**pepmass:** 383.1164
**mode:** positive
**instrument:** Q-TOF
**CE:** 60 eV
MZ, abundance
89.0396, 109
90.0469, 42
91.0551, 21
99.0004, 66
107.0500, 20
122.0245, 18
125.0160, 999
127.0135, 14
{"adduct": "[M+H]+", "formula": "C21H19ClN2O3", "smiles": "CN(Cc1ccc(O)cc1)C(=O)c1ccc(=O)n(Cc2ccccc2Cl)c1"}
